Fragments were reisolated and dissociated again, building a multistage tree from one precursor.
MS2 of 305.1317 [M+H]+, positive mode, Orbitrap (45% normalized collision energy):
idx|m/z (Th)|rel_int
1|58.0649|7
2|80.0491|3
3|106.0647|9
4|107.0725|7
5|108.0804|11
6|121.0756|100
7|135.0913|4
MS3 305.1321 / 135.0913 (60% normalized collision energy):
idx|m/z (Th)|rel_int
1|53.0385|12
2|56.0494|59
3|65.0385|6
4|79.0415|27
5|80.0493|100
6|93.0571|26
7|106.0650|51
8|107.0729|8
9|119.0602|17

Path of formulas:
C16H21N2O2S+, minus C8H10O2S gives C8H11N2+
Q: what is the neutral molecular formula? C16H20N2O2S. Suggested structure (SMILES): Cc1ccc(C)c(S(=O)(=O)N(C)C(C)c2cccnc2)c1.
